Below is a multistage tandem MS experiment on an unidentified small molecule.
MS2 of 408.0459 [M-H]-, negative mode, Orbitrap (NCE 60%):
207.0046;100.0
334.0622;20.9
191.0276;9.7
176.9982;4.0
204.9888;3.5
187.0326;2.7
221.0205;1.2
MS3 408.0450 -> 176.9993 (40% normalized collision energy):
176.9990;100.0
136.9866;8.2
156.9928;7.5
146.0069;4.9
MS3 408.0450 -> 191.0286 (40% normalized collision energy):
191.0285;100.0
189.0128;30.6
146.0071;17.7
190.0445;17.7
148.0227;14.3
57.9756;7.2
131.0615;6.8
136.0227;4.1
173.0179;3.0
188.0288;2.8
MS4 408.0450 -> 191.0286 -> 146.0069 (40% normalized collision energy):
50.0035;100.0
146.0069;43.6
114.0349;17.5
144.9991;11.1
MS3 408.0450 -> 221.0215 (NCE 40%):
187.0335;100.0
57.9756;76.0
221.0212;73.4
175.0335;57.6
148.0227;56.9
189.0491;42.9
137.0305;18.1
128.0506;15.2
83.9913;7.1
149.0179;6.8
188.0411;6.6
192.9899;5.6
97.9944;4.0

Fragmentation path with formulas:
C18H13F3N3OS2- -(C8H4F3NO)-> C10H9N2S2-
Q: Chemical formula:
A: C18H14F3N3OS2
Q: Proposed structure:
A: O=C(CSc1ncnc2sc3c(c12)CCC3)Nc1cccc(C(F)(F)F)c1
